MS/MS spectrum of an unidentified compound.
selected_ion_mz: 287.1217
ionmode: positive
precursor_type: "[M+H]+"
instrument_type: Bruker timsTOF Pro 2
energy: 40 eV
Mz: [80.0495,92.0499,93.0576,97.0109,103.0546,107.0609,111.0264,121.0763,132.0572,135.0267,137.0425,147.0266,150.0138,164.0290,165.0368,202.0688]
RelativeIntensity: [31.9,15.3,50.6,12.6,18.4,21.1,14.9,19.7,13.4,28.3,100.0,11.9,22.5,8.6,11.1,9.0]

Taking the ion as [M+H]+, the neutral mass is 287.1217 - 1.0073 = 286.1144 Da.
Only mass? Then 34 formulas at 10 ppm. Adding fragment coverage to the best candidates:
C16H18N2OS +1.5 ppm, 100%
C13H19FN2O2S -2.5 ppm, 98%
C9H15FN8S +6.9 ppm, 86%
Chosen: C16H18N2OS. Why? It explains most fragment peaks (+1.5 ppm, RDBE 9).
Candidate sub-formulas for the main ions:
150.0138 C8H6OS+, loss of C8H13N2
137.0425 C8H9S+, loss of C8H10N2O
135.0267 C8H7S+, loss of C8H12N2O
121.0763 C7H9N2+, loss of C9H10OS
111.0264 C6H7S+, loss of C10H12N2O
107.0609 C6H7N2+, loss of C10H12OS
93.0576 C6H7N+, loss of C10H12NOS
92.0499 C6H6N+, loss of C10H13NOS
80.0495 C5H6N+, loss of C11H13NOS
Parts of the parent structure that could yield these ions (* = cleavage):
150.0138 *C(=O)C1CC1c1ccc(*)s1
137.0425 *C1CC1c1ccc(C)s1
135.0267 *C1CC1c1ccc(C)s1
121.0763 *N(C)Cc1ccncc1
Identified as c1cc(CN(C)C(=O)C2CC2c2ccc(C)s2)ccn1 (molecular formula C16H18N2OS).
